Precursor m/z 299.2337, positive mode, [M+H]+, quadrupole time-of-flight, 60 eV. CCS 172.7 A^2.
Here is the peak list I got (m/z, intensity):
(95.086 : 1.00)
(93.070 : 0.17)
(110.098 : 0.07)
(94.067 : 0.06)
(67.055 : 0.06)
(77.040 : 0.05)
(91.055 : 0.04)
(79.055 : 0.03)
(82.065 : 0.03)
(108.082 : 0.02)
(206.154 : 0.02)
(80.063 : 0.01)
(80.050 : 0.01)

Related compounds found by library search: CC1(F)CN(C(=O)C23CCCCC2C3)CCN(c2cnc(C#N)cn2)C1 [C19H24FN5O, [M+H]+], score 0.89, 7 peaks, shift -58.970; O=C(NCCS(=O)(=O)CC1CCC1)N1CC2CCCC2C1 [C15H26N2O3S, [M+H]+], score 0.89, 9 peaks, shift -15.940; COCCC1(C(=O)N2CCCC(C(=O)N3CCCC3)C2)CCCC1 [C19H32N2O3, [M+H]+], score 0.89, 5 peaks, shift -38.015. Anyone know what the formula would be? C16H30N2O3. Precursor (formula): C16H31N2O3+. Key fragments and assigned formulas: 110.098 C7H12N+, 95.086 C7H11+, 93.070 C7H9+, 77.040 C6H5+, 67.055 C5H7+. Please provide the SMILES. COCCC1(C(=O)NCC2(O)CCN(C)CC2)CCCC1. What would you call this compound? N-[(4-hydroxy-1-methylpiperidin-4-yl)methyl]-1-(2-methoxyethyl)cyclopentane-1-carboxamide.
